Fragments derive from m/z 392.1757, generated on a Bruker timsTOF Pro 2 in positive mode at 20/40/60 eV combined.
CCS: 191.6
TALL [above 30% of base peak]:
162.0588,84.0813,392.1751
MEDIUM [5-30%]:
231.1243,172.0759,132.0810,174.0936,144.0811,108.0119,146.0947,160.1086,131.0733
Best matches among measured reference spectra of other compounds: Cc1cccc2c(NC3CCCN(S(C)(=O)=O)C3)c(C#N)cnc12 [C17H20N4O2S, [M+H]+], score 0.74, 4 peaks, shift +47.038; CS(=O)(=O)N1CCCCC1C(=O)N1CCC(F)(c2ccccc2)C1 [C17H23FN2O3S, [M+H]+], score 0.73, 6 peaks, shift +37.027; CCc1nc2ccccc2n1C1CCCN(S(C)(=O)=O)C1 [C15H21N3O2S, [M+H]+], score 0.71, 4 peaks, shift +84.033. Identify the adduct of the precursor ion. [M+H]+. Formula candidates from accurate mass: C15H26FN5O4S (-1.4 ppm), C18H25N5O3S (+1.6 ppm), C19H26N3O4P (+6.0 ppm), C15H29N5O3S2 (-7.1 ppm); 97 CHNOPSFCl formulas within 10 ppm. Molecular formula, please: C18H25N5O3S. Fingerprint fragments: 84.0813 = tetrahydropyridinium (piperidine type). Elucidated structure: Cc1ccc(-n2nnc(C(=O)N(C)C3CCN(S(C)(=O)=O)CC3)c2C)cc1. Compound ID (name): N-(1-methanesulfonylpiperidin-4-yl)-N,5-dimethyl-1-(4-methylphenyl)-1H-1,2,3-triazole-4-carboxamide.
